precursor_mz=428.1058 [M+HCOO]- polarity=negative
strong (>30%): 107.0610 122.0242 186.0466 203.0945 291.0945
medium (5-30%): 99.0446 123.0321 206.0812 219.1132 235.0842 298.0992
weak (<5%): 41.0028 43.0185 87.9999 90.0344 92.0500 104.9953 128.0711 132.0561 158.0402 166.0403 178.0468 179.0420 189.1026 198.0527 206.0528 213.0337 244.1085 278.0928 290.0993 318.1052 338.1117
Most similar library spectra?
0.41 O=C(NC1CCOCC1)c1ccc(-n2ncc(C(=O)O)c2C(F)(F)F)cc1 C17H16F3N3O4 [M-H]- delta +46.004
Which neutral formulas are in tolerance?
C12H17ClF3N7O2 (-2.2 ppm), C14H26Cl2F3NOS (+3.1 ppm), C18H15ClFN7 (+3.8 ppm), C17H16F3N3O4 (-4.4 ppm); 72 CHNOPSFCl formulas within 5 ppm
Deduce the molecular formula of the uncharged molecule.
C17H16F3N3O4
Top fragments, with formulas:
298.0992 C16H13FN3O2-, 203.0945 C12H13NO2-, 99.0446 C5H7O2-
What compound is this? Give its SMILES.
O=C(O)c1cnn(-c2cccc(NC(=O)C3CCCOC3)c2)c1C(F)(F)F
MS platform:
Orbitrap ID-X
Collision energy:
60% (normalized)
